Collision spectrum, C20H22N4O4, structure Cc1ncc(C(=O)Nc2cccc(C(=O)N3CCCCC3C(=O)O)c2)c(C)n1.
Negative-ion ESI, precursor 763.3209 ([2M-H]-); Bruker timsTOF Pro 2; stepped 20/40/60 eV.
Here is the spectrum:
335.151 <23>
381.157 <1000>
763.317 <70>
Ion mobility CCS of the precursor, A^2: 261.0
